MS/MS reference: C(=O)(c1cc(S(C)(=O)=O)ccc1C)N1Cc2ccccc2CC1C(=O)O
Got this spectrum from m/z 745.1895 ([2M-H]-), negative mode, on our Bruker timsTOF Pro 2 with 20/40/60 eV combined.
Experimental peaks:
below 5%	158.061 [C10H8NO-] 312.069 [C17H14NO3S-] 326.085 [C18H16NO3S-]
5-30%	169.033 [C8H9O2S-]
above 30% of base peak	328.101 [C18H18NO3S-] 372.091 [C19H18NO5S-]
